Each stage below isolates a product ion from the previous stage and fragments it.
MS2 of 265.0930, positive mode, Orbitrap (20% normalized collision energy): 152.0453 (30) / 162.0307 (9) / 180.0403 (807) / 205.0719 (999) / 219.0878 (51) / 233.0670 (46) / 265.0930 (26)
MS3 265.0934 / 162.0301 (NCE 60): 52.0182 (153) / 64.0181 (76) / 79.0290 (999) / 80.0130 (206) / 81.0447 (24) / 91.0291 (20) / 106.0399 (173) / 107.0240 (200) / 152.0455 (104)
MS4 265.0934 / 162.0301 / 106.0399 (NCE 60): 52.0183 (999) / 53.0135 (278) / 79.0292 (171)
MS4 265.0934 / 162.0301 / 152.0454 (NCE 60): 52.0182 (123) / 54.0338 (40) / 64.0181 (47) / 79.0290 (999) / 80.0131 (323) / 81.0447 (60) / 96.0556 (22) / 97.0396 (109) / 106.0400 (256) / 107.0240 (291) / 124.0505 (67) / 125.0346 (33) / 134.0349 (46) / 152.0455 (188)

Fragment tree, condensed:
C11H13N4O4+, minus C4H9NO2 gives C7H4N3O2+, minus C2O2 gives C5H4N3+
Which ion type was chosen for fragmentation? [M+H]+
Top-ranked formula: C11H12N4O4
Candidate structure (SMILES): COC(=O)C(C)NC(=O)c1ccc2[nH]c(=O)[nH]c2n1
